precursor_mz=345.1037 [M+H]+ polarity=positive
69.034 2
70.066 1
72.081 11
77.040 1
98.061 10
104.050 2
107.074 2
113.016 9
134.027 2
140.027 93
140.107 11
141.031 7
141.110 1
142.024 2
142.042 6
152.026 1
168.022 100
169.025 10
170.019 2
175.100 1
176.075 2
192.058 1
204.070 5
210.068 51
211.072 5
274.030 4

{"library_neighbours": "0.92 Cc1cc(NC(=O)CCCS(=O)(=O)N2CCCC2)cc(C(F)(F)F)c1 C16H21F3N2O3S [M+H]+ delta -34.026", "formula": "C15H21ClN2O3S", "fragments": "210.068 C11H13ClNO+, 168.022 C8H7ClNO+, 140.027 C7H7ClN+, 113.016 C6H6Cl+, 72.081 C4H10N+", "smiles": "c1c(C)ccc(Cl)c1NC(=O)CCCS(=O)(=O)N1CCCC1", "name": "N-(2-chloro-5-methylphenyl)-4-(pyrrolidine-1-sulfonyl)butanamide", "instrument": "Bruker timsTOF Pro 2", "collision_energy": "40 eV", "ccs": "178.6"}
